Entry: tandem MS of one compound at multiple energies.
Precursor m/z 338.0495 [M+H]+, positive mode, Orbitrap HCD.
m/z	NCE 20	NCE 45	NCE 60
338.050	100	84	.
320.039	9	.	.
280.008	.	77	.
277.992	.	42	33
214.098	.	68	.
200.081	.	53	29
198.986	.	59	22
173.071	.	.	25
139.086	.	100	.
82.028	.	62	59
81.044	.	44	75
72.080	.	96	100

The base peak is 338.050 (C14H17BrN3O2+) when the collision energy is low and 72.080 (C4H10N+) when it is high.
fragments: 280.008 C11H11BrN3O+, 277.992 C11H9BrN3O+, 214.098 C12H12N3O+, 200.081 C11H10N3O+, 173.071 C10H9N2O+, 81.044 C4H5N2+, 72.080 C4H10N+
formula: C14H16BrN3O2
smiles: CC(O)CN(C)c1cc(Oc2ccccc2Br)ncn1
